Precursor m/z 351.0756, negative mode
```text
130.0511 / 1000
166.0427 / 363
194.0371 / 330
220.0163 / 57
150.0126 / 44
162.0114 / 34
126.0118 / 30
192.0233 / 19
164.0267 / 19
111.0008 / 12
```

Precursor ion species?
[M-H]-
Give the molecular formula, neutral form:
C16H17ClN2O5
Major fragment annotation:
220.0163 C11H7ClNO2-, 194.0371 C10H9ClNO-, 166.0427 C9H9ClN-, 162.0114 C9H5ClN-, 150.0126 C8H5ClN-, 130.0511 C5H8NO3-, 126.0118 C6H5ClN-
IHD?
9
Functional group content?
carboxylic acid, amide, lactam, benzene ring, morpholine, aryl chloride
Structure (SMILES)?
O=C(O)C1COCCN1C(=O)C1CCN(c2ccc(Cl)cc2)C1=O
Instrument:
Bruker timsTOF Pro 2
Energy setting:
40 eV
Collision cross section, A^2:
186.5
